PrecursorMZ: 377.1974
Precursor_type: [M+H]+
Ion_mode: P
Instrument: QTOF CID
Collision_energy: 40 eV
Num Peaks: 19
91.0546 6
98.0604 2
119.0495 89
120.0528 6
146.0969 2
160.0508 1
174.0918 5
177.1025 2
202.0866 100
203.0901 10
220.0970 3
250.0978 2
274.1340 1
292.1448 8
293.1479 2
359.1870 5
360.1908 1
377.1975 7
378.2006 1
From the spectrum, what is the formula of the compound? C22H24N4O2. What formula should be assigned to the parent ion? C22H25N4O2+. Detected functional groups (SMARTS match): amide, lactam, benzene ring, imidazole. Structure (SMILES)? CCCn1c(NC(=O)c2cccc(CN3CCCC3=O)c2)nc2ccccc21.
